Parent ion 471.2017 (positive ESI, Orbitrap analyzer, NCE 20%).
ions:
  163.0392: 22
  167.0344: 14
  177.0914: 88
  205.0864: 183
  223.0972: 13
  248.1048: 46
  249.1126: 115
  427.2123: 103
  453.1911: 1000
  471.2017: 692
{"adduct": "[M+H]+", "formula": "C26H30O8", "neutral_losses": "H2O (water) to 453.1911, CO2 (carbon dioxide) to 427.2123", "class": "Phenylpropanoids and polyketides / Isocoumarins and derivatives", "smiles": "CCCCCc1cc2cc(O)cc(Oc3c(O)cc(O)c(C(=O)O)c3CCCCC)c2c(=O)o1"}
